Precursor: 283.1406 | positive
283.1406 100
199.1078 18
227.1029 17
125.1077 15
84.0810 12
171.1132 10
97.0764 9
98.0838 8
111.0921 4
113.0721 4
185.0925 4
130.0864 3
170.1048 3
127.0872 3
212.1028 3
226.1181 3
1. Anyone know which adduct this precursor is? [M+H]+
2. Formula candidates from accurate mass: C12H18N4O4 (+1.8 ppm), C11H23ClN2O4 (-4.6 ppm), C13H19FN4S (+6.7 ppm); 19 CHNOPSFCl formulas within 10 ppm
3. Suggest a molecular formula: C12H18N4O4
4. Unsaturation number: 6
5. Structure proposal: Cc1noc(COCC(=O)N2CCCNC(=O)C2C)n1
6. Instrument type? Bruker timsTOF Pro 2
7. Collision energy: stepped 20/40/60 eV
8. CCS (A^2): 161.7
